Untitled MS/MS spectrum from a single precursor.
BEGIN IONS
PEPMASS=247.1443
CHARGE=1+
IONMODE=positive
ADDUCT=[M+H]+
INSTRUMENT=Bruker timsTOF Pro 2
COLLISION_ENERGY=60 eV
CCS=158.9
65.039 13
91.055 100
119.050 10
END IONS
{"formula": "C14H18N2O2", "groups": "amide; benzene ring; piperazine", "smiles": "CC(=O)N1CCN(C(=O)c2ccc(C)cc2)CC1"}
